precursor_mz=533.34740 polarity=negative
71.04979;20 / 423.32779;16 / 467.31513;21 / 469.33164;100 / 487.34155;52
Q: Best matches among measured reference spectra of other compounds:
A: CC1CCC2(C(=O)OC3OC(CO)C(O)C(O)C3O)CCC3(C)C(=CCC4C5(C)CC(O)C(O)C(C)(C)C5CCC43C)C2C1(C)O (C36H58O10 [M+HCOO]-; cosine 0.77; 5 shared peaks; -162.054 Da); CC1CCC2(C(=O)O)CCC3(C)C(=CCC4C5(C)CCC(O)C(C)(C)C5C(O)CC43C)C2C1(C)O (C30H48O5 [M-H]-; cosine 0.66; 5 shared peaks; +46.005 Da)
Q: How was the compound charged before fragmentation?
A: [M+HCOO]-
Q: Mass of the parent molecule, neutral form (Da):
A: 488.3502
Q: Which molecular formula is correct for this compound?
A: C30H48O5
Q: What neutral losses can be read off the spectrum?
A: CH2O2 (formic acid from the adduct) to 487.34155
Q: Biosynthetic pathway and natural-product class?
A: Terpenoids > Triterpenoids
Q: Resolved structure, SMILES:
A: CC1CCC2(C(=O)O)CCC3(C)C(=CCC4C5(C)CC(O)C(O)C(C)(C)C5CCC43C)C2C1(C)O
Q: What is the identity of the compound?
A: Tormentic acid
Q: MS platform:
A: Orbitrap ID-X
Q: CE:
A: NCE 60
